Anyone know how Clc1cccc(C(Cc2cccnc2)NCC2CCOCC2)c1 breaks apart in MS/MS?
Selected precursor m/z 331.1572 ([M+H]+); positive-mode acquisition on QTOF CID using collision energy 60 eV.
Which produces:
216.059 : 19% <C13H11ClN+> | 214.042 : 17% <C13H9ClN+> | 201.035 : 12% | 199.032 : 14% <C13H8Cl+> | 180.082 : 100% <C13H10N+> | 179.073 : 5% <C13H9N+> | 178.066 : 3% <C13H8N+> | 166.066 : 5% | 154.075 : 8% | 153.070 : 12% | 152.063 : 15% | 151.055 : 4% | 149.016 : 8% <C9H6Cl+> | 125.017 : 3% <C7H6Cl+> | 102.047 : 3% <C8H6+> | 94.067 : 5% <C6H8N+>
